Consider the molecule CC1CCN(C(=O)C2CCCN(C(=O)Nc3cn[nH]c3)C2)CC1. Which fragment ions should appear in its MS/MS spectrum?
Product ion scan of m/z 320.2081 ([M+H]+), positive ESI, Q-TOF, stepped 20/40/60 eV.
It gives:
mz,intensity,formula
83.086,43,C6H11+
84.082,44,C5H10N+
100.113,24,C6H14N+
112.113,57,C7H14N+
126.092,337,C7H12NO+
209.165,27,C12H21N2O+
211.181,34,C12H23N2O+
221.104,41,C10H13N4O2+
237.160,999,C13H21N2O2+
320.208,213,C16H26N5O2+
